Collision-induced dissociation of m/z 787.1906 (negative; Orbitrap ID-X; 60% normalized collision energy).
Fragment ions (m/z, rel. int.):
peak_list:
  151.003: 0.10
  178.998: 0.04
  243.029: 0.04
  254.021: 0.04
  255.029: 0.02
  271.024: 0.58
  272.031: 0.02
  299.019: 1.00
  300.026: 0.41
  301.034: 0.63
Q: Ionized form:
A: [M-H]-
Q: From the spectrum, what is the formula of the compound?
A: C33H40O22
Q: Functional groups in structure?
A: phenol, alcohol, glycoside, benzene ring
Q: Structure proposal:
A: O=c1c(OC2OC(CO)C(O)C(O)C2O)c(-c2ccc(O)c(O)c2)oc2cc(OC3OC(COC4OC(CO)C(O)C(O)C4O)C(O)C(O)C3O)cc(O)c12
Q: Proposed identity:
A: Quercetin 3-O-beta-D-glucose-7-O-beta-D-gentiobioside
Q: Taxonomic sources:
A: Gleditsia triacanthos
